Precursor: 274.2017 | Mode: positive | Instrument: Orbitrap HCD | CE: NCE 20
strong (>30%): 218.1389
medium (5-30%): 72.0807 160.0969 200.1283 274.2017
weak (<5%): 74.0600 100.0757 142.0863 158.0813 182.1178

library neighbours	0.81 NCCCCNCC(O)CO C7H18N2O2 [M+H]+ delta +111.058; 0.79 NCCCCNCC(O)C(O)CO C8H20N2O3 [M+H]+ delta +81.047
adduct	[M+H]+
candidate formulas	C14H27NO4 (+1.5 ppm), C15H23N5 (-3.4 ppm)
formula	C14H27NO4
precursor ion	C14H28NO4+
fragments	218.1389 C10H20NO4+, 160.0969 C7H14NO3+, 72.0807 C4H10N+
neutral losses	C4H8 (butene) to 218.1389
smiles	C(=O)(CC1CC(CCN)OC(C)(C)O1)OC(C)(C)C
